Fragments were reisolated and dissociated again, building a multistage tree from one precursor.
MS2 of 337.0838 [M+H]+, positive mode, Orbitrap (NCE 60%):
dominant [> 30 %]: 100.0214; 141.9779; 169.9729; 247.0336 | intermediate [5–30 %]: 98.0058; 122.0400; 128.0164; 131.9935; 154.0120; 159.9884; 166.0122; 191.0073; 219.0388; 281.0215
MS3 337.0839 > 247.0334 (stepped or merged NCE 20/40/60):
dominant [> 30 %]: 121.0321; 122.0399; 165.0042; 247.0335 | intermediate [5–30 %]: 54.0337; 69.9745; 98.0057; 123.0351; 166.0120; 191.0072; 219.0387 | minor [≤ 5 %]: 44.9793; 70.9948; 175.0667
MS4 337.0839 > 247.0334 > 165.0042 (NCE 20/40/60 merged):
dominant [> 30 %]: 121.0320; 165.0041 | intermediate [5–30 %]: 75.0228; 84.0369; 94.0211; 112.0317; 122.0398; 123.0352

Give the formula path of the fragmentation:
C16H18FN2OS2+ -(C4H10S)-> C12H8FN2OS+
- Predicted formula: C16H17FN2OS2
- Propose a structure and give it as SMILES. CCC(C)Sc1nc2c(c(=O)n1-c1ccc(F)cc1)SCC2
